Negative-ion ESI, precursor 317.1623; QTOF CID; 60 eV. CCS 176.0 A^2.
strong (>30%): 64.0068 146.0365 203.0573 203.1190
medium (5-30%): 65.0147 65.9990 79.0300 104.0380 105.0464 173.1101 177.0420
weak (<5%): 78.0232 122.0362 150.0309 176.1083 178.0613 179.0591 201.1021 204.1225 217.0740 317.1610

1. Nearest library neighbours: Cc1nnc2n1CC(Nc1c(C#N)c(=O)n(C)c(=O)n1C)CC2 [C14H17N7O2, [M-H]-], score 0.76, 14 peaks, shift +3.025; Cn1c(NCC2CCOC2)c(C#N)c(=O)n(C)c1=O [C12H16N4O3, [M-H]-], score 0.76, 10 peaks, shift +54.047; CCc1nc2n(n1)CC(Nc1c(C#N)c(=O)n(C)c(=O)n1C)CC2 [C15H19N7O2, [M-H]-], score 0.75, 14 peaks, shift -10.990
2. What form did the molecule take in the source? [M-H]-
3. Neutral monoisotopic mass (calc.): 318.1692
4. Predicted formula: C16H22N4O3
5. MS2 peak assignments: 203.0573 C9H7N4O2-; 178.0613 C8H8N3O2-; 177.0420 C7H5N4O2-; 150.0309 C6H4N3O2-; 146.0365 C7H4N3O-
6. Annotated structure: Cn1c(NC2CCCC23CCOCC3)c(C#N)c(=O)n(C)c1=O
